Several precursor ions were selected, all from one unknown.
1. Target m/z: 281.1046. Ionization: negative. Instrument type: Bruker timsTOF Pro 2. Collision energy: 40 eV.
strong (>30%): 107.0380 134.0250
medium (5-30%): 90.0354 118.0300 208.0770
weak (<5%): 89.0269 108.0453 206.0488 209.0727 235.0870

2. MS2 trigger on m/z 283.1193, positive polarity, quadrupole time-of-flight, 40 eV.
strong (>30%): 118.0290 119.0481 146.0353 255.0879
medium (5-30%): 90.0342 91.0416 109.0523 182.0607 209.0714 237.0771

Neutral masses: 282.1119 from 281.1046 as [M-H]-, 282.1120 from 283.1193 as [M+H]+.
formula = C15H14N4O2
fragments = from the [M-H]- precursor, 134.0250 C7H4NO2-, 118.0300 C7H4NO-, 90.0354 C6H4N-
smiles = CCn1nnc2cc(C(=O)Nc3ccccc3O)ccc21
